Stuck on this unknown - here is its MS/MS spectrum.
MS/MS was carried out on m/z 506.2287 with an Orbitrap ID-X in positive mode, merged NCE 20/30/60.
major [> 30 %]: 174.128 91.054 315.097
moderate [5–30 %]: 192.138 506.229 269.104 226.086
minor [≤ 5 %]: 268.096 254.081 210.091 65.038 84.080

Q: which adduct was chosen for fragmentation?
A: [M+H]+
Q: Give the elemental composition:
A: C28H31N3O6
Q: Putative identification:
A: Benidipine
Q: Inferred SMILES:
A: COC(=O)C1=C(C)NC(C)=C(C(=O)OC2CCCN(Cc3ccccc3)C2)C1c1cccc([N+](=O)[O-])c1
